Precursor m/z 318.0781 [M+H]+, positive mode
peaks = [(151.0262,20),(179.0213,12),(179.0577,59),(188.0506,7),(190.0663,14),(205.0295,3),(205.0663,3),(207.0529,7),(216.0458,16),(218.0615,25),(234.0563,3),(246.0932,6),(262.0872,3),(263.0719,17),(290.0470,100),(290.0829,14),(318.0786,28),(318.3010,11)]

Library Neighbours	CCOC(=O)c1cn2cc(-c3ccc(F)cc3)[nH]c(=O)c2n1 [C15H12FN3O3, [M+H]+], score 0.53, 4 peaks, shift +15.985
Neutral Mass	317.0700
Formula	C16H12FNO5
Fragments	290.0470 C14H9FNO5+; 218.0615 C12H9FNO2+; 216.0458 C12H7FNO2+; 179.0577 C9H9NO3+; 151.0262 C7H5NO3+
Rdbe	11
Smiles	CCOC(=O)c1cc(-c2ccc(Oc3ccc(F)cc3)o2)on1
Instrument	Orbitrap ID-X
Collision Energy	20% (normalized)
